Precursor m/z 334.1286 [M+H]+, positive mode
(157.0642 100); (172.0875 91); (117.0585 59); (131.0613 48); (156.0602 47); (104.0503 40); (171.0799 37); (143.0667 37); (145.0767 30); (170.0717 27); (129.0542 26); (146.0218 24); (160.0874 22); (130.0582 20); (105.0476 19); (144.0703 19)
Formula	C16H14F3N5
Smiles	Cn1cc(CNc2cc(C(F)(F)F)ccn2)c(-c2ccncc2)n1
Instrument	Bruker timsTOF Pro 2
Collision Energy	60 eV
Ccs	178.2
